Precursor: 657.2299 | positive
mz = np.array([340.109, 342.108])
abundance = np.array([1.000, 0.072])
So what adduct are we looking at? [2M+Na]+. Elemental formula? C16H19N3O2S. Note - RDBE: 9. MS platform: Bruker timsTOF Pro 2. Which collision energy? 20 eV. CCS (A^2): 259.6.
